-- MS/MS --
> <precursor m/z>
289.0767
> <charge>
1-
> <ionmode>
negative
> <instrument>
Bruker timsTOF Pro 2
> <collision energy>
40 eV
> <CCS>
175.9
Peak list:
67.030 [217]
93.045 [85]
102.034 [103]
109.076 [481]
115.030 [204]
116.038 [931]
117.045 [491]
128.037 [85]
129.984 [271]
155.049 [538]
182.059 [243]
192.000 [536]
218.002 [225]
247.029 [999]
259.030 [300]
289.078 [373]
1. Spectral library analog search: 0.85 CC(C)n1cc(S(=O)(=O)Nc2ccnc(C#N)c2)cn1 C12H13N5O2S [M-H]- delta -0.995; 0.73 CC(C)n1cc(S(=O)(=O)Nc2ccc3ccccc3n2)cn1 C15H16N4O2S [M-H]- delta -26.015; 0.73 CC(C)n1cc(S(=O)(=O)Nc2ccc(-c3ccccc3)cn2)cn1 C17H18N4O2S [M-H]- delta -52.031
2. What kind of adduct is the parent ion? [M-H]-
3. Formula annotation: C13H14N4O2S
4. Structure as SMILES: S(=O)(=O)(Nc1ccccc1C#N)c1cnn(C(C)C)c1
